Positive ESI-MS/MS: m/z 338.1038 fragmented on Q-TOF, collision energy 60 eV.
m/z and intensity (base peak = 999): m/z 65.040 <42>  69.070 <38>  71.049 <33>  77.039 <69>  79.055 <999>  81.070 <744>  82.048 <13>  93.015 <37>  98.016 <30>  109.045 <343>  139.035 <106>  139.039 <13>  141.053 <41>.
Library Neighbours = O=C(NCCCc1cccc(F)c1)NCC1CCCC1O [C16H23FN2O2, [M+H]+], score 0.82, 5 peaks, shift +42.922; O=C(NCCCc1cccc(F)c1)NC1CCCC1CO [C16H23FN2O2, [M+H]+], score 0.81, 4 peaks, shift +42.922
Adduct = [M+H]+
Neutral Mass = 337.0959
Formula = C14H18F3NO3S
Smiles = O=S(=O)(NC1CCCOCC1)c1ccc(CC(F)(F)F)cc1
